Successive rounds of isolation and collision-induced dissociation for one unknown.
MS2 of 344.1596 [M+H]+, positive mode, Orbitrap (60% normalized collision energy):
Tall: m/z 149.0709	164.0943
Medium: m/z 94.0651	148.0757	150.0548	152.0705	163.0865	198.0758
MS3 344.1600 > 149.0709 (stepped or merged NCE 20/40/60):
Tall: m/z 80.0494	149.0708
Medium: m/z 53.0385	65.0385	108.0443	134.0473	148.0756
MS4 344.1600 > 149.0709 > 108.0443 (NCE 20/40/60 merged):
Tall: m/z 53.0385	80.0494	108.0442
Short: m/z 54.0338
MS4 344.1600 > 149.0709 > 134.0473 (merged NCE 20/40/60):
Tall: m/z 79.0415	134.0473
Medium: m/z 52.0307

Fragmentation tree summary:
C18H22N3O4+ -(C10H13NO3)-> C8H9N2O+ -(C2H3N)-> C6H6NO+
C18H22N3O4+ -(C10H13NO3)-> C8H9N2O+ -(CH3)-> C7H6N2O+
Q: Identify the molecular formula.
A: C18H21N3O4
Q: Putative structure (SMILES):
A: CN1CCOc2ccc(NC(=O)c3coc(C4CCOCC4)n3)cc21
